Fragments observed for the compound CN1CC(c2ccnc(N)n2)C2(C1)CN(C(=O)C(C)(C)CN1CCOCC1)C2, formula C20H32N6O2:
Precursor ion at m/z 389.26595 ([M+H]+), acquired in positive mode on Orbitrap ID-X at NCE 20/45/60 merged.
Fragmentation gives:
(100.07533,100) (389.26565,29) (98.05969,9) (70.06481,7) (56.04925,5) (72.08046,3) (160.08667,2)
